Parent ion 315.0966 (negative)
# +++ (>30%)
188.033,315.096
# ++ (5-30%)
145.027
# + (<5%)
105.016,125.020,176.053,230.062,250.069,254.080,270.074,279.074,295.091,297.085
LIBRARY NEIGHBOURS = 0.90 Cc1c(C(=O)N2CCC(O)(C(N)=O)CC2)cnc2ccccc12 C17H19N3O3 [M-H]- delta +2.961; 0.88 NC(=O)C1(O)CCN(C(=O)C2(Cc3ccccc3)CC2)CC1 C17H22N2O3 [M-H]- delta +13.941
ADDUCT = [M-H]-
FORMULA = C14H15F3N2O3
NEUTRAL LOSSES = CH3NO (formamide (or NH3 + CO)) to 270.074
SMILES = NC(=O)C1(O)CCN(C(=O)c2ccc(F)c(C(F)F)c2)CC1
INSTRUMENT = Bruker timsTOF Pro 2
COLLISION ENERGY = 20/40/60 eV combined
CCS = 175.5
